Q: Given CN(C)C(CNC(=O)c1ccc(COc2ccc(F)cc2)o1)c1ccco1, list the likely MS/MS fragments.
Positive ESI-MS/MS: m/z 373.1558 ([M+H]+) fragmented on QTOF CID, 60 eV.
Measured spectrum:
strong (>30%): 80.0257 [C5H4O+] 108.0212 [C6H4O2+] 115.0547 135.0609 163.0560 [C10H8FO+]
medium (5-30%): 95.0132 [C5H3O2+] 109.0469 [C7H6F+] 127.0545 [C10H7+] 133.0455 145.0457 [C10H6F+] 146.0553 160.0526
Collision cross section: 188.0
